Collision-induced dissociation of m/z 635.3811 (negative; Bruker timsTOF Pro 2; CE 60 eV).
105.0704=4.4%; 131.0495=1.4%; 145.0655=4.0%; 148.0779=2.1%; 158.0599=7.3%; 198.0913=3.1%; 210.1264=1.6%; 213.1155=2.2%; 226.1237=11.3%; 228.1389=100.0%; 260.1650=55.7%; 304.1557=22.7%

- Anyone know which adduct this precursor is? [2M-H]-
- Predicted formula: C18H26N2O3
- From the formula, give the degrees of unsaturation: 7
- Best-matching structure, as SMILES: CCOc1ccccc1C(CC(=O)N1CCCCC1)NC(C)=O
- Annotated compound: N-[1-(2-ethoxyphenyl)-3-oxo-3-(piperidin-1-yl)propyl]acetamide
